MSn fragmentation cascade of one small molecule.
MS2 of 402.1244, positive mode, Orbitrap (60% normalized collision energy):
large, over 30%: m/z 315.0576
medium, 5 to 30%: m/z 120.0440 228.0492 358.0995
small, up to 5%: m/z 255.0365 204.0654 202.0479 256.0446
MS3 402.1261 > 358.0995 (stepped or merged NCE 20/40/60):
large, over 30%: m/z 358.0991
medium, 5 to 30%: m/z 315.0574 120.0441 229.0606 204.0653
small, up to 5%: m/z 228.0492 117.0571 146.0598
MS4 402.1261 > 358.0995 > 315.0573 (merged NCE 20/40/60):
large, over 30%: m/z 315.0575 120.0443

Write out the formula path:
C20H18F2N3O4+ -(C2H4O)-> C18H14F2N3O3+ -(C2H5N)-> C16H9F2N2O3+
- PRECURSOR_TYPE: [M+H]+
- Based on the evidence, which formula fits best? C20H17F2N3O4
- Structure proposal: COC(=O)c1ccc2c(=O)n(-c3cc(F)cc(F)c3)c(N3CCOCC3)nc2c1
- Known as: METHYL 3-(3,5-DIFLUOROPHENYL)-2-(MORPHOLIN-4-YL)-4-OXO-3,4-DIHYDROQUINAZOLINE-7-CARBOXYLATE
